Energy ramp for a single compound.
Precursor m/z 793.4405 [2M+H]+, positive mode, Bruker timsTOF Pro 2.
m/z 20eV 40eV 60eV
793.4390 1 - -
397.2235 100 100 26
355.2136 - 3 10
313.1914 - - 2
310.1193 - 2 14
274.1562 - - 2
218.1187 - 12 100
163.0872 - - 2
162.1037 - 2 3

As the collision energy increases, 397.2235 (C22H29N4O3+) gives way to 218.1187 (C13H16NO2+) as the dominant ion.
- Peak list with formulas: 397.2235 C22H29N4O3+; 355.2136 C20H27N4O2+; 310.1193 C17H16N3O3+; 218.1187 C13H16NO2+
- What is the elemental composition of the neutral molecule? C22H28N4O3
- Can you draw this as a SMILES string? Cc1nnc(C23CCC2CCN3C(=O)c2ccc(C(=O)NCC(C)(C)C)cc2)o1
